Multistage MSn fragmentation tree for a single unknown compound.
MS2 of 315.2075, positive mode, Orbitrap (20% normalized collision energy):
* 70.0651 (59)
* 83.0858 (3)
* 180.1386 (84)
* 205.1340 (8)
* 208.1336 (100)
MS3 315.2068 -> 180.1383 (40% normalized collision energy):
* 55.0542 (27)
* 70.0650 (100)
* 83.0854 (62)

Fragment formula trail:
C19H27N2O2+ -(C8H9NO)-> C11H18NO+
Q: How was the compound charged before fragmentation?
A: [M+H]+
Q: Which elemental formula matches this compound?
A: C19H26N2O2
Q: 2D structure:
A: c1cccc(CNC(=O)C2CCCN2C(=O)C2CCCCC2)c1
